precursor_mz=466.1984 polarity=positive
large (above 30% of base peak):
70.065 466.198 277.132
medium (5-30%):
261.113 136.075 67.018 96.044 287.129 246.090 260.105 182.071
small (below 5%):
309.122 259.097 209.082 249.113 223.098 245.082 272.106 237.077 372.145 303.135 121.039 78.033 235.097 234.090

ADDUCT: [M+H]+
FORMULA: C26H23N7O2
SMILES: c1cc(-c2nc(C3CCCN3C(=O)C#CC)n3ccnc(N)c23)ccc1C(=O)Nc1ccccn1
NAME: Acalabrutinib
INSTRUMENT: Orbitrap ID-X, MSn scans merged into one pseudo-MS2
COLLISION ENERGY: NCE 15/20/40/45/60 merged
